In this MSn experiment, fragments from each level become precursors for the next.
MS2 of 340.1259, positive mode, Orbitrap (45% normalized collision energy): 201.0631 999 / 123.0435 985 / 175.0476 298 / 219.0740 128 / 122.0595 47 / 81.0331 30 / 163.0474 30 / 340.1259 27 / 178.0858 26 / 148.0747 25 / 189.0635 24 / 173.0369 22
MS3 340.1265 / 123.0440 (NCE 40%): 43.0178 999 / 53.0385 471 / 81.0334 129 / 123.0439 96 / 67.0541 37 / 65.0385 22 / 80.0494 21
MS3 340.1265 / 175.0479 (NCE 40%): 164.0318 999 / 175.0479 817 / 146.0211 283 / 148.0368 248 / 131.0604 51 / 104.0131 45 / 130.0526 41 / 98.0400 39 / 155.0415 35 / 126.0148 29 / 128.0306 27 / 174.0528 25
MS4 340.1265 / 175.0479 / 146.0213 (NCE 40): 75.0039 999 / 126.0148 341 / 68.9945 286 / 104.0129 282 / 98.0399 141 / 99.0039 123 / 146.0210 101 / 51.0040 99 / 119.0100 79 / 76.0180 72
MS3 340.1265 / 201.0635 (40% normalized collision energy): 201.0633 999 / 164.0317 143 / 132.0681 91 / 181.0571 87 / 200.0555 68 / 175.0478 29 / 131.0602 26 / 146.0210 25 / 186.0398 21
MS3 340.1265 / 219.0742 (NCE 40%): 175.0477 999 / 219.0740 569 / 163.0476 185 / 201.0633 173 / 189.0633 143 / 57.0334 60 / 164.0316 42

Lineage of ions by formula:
C16H17F3N3O2+, minus C9H10F3N3 gives C7H7O2+
C16H17F3N3O2+, minus C9H11NO2 gives C7H6F3N2+, minus CH3N gives C6H3F3N+
C16H17F3N3O2+, minus C7H9NO2 gives C9H8F3N2+
ADDUCT	[M+H]+
FORMULA	C16H16F3N3O2
SMILES	Cc1cc(C(=O)NC2CN(c3cc(C(F)(F)F)ccn3)C2)c(C)o1
